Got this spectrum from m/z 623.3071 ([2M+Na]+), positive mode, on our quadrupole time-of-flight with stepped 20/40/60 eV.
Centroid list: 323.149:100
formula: C16H20N4O2
precursor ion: C32H40N8NaO4+
